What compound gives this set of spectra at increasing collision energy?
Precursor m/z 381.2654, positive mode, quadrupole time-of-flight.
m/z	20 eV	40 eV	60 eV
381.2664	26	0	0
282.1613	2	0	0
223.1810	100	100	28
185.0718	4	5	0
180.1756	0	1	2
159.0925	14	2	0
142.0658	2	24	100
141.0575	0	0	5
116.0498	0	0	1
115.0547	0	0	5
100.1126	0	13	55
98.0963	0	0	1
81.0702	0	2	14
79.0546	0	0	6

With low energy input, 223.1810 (C13H23N2O+) is the prominent product ion; with high energy input, 142.0658 (C10H8N+) is.
Q: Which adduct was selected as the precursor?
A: [M+H]+
Q: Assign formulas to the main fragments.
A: 223.1810 C13H23N2O+, 159.0925 C10H11N2+, 142.0658 C10H8N+, 100.1126 C6H14N+, 81.0702 C6H9+
Q: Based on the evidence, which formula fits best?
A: C23H32N4O
Q: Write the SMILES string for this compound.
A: O=C(NCc1cccc2cccnc12)NC1CCC(N2CCC(C)CC2)CC1
